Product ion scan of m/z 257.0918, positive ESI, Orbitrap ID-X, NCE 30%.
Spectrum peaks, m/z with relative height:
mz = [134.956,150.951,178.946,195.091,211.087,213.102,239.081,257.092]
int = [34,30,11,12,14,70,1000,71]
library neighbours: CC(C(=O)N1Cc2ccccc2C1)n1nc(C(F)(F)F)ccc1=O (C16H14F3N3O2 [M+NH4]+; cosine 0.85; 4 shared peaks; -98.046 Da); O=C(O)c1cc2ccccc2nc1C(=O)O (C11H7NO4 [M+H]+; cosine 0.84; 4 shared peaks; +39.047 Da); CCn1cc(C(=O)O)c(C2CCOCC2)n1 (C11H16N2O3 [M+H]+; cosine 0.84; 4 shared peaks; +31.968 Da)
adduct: [M+H]+
neutral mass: 256.0848
candidate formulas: C12H14F2N2S (-0.2 ppm), C14H12N2O3 (-1.0 ppm), C9H21ClN2S2 (+4.1 ppm), C9H15F3N2OS (-4.7 ppm); 14 CHNOPSFCl formulas within 5 ppm
formula: C14H12N2O3
smiles: Cc1cccc(C(=O)O)c1NC(=O)c1ccncc1
